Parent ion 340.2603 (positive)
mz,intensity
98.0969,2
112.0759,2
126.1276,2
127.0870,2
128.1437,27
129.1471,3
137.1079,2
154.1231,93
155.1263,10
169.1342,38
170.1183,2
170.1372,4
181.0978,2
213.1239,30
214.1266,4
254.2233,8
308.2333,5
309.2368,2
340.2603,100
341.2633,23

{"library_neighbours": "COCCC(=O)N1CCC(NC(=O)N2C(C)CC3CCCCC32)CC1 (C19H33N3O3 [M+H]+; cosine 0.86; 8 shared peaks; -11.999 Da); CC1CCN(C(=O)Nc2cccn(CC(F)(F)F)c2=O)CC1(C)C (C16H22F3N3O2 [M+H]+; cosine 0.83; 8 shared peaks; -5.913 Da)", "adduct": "[M+H]+", "candidate_formulas": "C18H33N3O3 (+2.5 ppm), C16H35F2N3S (+3.1 ppm), C23H33NO (-9.4 ppm); 13 CHNOPSFCl formulas within 10 ppm", "formula": "C18H33N3O3", "rdbe": "4", "smiles": "COCCC(=O)N1CCC(NC(=O)N2CCC(C)CC(C)C2)CC1", "name": "N-[1-(3-methoxypropanoyl)piperidin-4-yl]-3,5-dimethylazepane-1-carboxamide", "instrument": "Bruker timsTOF Pro 2", "collision_energy": "20 eV", "ccs": "183.6"}
